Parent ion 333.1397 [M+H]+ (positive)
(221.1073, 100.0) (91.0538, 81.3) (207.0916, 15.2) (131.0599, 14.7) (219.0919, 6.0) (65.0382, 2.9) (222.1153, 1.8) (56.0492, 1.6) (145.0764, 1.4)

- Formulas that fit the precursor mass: C21H17FN2O (-0.2 ppm), C16H26ClO3P (+4.9 ppm), C13H24N4O2S2 (-5.0 ppm); 33 CHNOPSFCl formulas within 5 ppm
- Molecular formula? C21H17FN2O
- Annotated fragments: 221.1073 C15H13N2+; 219.0919 C15H11N2+; 207.0916 C14H11N2+; 131.0599 C8H7N2+; 91.0538 C7H7+
- Any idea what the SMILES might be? Fc1ccc(OCc2nc3ccccc3n2Cc2ccccc2)cc1
- Instrument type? Orbitrap ID-X
- Collision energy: 60% (normalized)
